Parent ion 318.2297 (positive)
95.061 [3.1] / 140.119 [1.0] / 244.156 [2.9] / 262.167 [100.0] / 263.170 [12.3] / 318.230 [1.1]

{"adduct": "[M+H]+", "formula": "C17H27N5O", "precursor_ion": "C17H28N5O+", "neutral_losses": "C4H8 (butene) to 262.167", "groups": "amide; pyrazole", "smiles": "n1cc(CC(=O)Nc2cc(C(C)(C)C)nn2C(C)(C)C)cn1C", "name": "N-(1,3-di-tert-butyl-1H-pyrazol-5-yl)-2-(1-methyl-1H-pyrazol-4-yl)acetamide", "instrument": "Bruker timsTOF Pro 2", "collision_energy": "20 eV", "ccs": "181.8"}
